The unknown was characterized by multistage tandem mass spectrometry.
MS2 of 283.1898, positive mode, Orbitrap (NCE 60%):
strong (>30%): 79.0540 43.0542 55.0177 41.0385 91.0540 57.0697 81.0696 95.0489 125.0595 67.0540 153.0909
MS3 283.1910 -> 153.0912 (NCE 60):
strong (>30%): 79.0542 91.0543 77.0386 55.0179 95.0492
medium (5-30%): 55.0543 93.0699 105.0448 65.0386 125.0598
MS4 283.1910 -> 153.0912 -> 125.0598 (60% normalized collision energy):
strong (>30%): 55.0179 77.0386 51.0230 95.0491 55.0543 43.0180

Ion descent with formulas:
C16H27O4+ -(C7H14O2)-> C9H13O2+ -(C2H4)-> C7H9O2+
{"adduct": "[M+H]+", "formula": "C16H26O4", "class": "Organoheterocyclic compounds / Benzopyrans", "np_class": "Polyketides > Meroterpenoids", "name": "Koninginin E", "smiles": "CCCCCCC(O)C1CCC2=C(O1)C(O)CCC2=O", "main_genus": "Hypocrea"}
